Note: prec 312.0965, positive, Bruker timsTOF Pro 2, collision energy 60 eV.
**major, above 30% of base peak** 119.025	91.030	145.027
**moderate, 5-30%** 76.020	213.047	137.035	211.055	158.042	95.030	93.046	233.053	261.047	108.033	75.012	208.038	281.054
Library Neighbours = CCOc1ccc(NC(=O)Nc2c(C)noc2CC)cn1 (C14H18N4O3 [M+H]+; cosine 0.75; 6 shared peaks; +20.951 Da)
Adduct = [M+H]+
Candidate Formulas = C9H18N3O7P (+3.2 ppm), C14H12F3N3O2 (+3.4 ppm), C16H13N3O4 (-4.4 ppm), C8H15ClFN7O3 (-5.4 ppm), C10H19FN3O3PS (+7.5 ppm); 52 CHNOPSFCl formulas within 10 ppm
Formula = C14H12F3N3O2
Fragments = 281.054 C13H8F3N2O2+, 261.047 C13H7F2N2O2+, 208.038 C11H5F3N+, 145.027 C7H4F3+, 137.035 C6H5N2O2+
Smiles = CNC(=O)Nc1ccc(Oc2ccc(C(F)(F)F)cc2)nc1
